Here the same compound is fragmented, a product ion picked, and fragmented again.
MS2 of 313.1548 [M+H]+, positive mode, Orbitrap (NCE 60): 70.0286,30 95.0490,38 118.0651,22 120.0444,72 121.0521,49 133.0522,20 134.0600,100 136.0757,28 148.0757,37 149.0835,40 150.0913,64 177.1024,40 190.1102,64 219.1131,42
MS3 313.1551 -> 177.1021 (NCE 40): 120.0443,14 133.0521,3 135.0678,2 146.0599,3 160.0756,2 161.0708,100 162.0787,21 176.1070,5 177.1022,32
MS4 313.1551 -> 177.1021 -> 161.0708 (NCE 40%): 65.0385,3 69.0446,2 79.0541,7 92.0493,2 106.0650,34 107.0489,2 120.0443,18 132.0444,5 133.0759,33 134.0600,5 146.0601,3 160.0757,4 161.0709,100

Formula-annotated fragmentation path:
C18H21N2O3+ -(C8H8O2)-> C10H13N2O+ -(CH4)-> C9H9N2O+
Molecular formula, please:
C18H20N2O3
Propose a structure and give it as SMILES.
COc1ccccc1N1CCN(C(=O)Oc2ccccc2)CC1
